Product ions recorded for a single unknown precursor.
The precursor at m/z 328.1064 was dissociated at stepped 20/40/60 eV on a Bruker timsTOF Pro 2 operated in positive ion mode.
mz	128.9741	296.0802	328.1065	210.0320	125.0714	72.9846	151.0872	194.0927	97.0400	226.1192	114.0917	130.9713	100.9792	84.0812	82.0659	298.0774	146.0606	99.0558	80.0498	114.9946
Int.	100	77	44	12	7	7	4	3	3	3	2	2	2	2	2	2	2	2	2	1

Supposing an [M+H]+ ion, M works out to 328.1064 - 1.0073 = 327.0991 Da.
Exam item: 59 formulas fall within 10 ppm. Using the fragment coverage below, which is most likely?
C14H18ClN3O4 +1.7 ppm, 98%
C13H18N3O5P +2.2 ppm, 95%
C11H20F2N3O2PS +2.9 ppm, 96%
C8H19ClN7O3P +4.8 ppm, 98%
C14H18ClN3O4 or C8H19ClN7O3P? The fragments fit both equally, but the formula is C14H18ClN3O4 (+1.7 ppm, RDBE 7).
Interpretation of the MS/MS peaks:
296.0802 C13H15ClN3O3+, loss of methanol (CH4O)
210.0320 C10H9ClNO2+, loss of C4H10N2O2
194.0927 C9H12N3O2+, loss of C5H7ClO2
151.0872 C8H11N2O+, loss of C6H8ClNO3
128.9741 C5H2ClO2+, loss of C9H17N3O2
125.0714 C6H9N2O+, loss of C8H10ClNO3
72.9846 C3H2Cl+, loss of C11H17N3O4
Each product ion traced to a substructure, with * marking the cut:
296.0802 *CCN1C(=O)NC2CN(C(=O)c3ccc(Cl)o3)CCC21
210.0320 *C1CCN(C(=O)c2ccc(Cl)o2)CC1*
194.0927 *CCN1C(=O)NC2CN(C(*)=O)CCC21
128.9741 *C(=O)c1ccc(Cl)o1
Our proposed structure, COCCN1C(=O)NC2CN(C(=O)c3ccc(Cl)o3)CCC21, matches the formula C14H18ClN3O4.
